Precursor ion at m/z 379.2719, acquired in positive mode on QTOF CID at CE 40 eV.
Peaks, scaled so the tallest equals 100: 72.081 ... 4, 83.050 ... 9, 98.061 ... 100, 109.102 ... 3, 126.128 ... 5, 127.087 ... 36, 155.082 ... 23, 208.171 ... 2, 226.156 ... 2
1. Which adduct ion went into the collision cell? [M+H]+
2. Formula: C20H34N4O3
3. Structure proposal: CC1CC1C(=O)NCC1CCC(CNC(=O)CNC(=O)N2CCCC2)CC1
